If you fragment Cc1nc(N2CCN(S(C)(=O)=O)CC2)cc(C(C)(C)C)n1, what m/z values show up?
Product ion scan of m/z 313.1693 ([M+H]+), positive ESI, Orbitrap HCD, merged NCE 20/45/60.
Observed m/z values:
peak_mz: 313.169, height: 100
peak_mz: 233.176, height: 6
peak_mz: 192.149, height: 16
peak_mz: 179.141, height: 27
peak_mz: 178.134, height: 9
peak_mz: 165.091, height: 12
peak_mz: 164.118, height: 9
peak_mz: 150.067, height: 6
